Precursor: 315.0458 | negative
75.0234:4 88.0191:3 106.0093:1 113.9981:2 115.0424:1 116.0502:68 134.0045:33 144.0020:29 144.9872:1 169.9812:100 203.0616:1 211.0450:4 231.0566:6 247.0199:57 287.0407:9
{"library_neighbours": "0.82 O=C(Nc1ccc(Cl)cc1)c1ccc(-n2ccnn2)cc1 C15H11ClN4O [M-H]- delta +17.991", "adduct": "[M-H]-", "formula": "C15H10ClFN4O", "smiles": "O=C(Nc1cc(F)cc(Cl)c1)c1cccc(-n2ccnn2)c1", "instrument": "Bruker timsTOF Pro 2", "collision_energy": "40 eV", "ccs": "180.4"}
